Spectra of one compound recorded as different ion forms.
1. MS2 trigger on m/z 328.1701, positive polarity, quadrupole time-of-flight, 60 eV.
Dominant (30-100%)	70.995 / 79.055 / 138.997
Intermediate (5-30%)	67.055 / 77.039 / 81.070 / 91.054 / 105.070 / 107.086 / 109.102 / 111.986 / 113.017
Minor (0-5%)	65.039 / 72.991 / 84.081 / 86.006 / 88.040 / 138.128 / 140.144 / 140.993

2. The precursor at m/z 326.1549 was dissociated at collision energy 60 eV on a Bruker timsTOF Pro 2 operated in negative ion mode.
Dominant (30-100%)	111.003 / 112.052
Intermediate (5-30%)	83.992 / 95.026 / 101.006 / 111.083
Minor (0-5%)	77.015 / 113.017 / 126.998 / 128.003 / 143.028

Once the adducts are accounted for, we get 327.1628 from 328.1701 as [M+H]+, 327.1622 from 326.1549 as [M-H]-.
- Predicted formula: C15H25N3O3S
- What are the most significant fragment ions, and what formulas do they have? from the [M-H]- precursor, 143.028 C5H7N2OS-; 111.083 C7H11O-; 111.003 C4H3N2S-; 95.026 C4H3N2O-; 83.992 C3H2NS-
- Structure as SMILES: COCc1csc(NC(=O)N(C)CC2(O)CCCCCC2)n1
